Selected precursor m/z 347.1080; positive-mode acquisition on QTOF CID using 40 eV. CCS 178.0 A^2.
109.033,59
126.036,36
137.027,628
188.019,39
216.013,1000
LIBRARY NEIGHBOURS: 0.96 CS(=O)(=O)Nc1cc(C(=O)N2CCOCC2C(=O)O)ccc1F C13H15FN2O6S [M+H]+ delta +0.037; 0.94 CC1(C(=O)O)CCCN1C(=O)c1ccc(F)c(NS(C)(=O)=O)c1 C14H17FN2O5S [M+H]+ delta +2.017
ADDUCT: [M+H]+
CANDIDATE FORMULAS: C17H18F4OS (-2.1 ppm), C14H19FN2O5S (+2.5 ppm), C13H21ClF2O6 (+3.6 ppm), C12H16ClF5N4 (+6.8 ppm), C8H20Cl2N8O3 (-8.1 ppm); 95 CHNOPSFCl formulas within 10 ppm
FORMULA: C14H19FN2O5S
SMILES: N(c1cc(C(=O)N(CC)CC(=O)OCC)ccc1F)S(C)(=O)=O
